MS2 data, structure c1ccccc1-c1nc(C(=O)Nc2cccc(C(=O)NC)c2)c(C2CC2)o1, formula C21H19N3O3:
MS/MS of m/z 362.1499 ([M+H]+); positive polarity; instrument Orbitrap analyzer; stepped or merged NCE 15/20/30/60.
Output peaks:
peak(53.0384, 0.082) peak(55.0177, 0.020) peak(69.0332, 0.032) peak(81.0332, 0.029) peak(103.0539, 0.247) peak(104.0491, 0.315) peak(105.0332, 0.022) peak(115.0539, 0.035) peak(116.0492, 0.027) peak(120.0444, 0.062) peak(128.0618, 0.025) peak(129.0696, 0.100) peak(133.0760, 0.071) peak(156.0806, 0.062) peak(184.0756, 0.584) peak(212.0708, 0.078) peak(225.1025, 0.037) peak(230.0813, 1.000) peak(331.1078, 0.115) peak(362.1496, 0.096)
